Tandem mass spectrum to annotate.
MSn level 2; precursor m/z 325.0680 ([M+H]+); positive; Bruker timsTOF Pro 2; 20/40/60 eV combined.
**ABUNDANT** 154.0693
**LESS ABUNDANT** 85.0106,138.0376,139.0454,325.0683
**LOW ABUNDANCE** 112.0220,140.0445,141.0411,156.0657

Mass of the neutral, [M+H]+ basis: 325.0680 - 1.0073 = 324.0607 Da
Only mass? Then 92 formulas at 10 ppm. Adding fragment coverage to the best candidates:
C14H16N2O3S2 +1.5 ppm, 100%
C11H12ClF3N4O2 +2.0 ppm, 100%
C11H17FN2O4S2 -2.0 ppm, 100%
C9H8F4N6O3 +4.1 ppm, 100%
Fragment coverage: C14H16N2O3S2 equals C9H8F4N6O3. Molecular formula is C14H16N2O3S2 (+1.5 ppm, RDBE 8).
Given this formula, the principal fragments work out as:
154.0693 C8H12NS+, loss of C6H5NO3S
139.0454 C7H9NS+, loss of C7H8NO3S
138.0376 C7H8NS+, loss of C7H9NO3S
85.0106 C4H5S+, loss of C10H12N2O3S
Bond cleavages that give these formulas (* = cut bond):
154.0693 *C(C)c1csc(C(C)C)n1
85.0106 *c1ccc(*)s1
Verdict: 5-({1-[2-(propan-2-yl)-1,3-thiazol-4-yl]ethyl}carbamoyl)thiophene-2-carboxylic acid, formula C14H16N2O3S2, SMILES CC(C)c1nc(C(C)NC(=O)c2ccc(C(=O)O)s2)cs1.
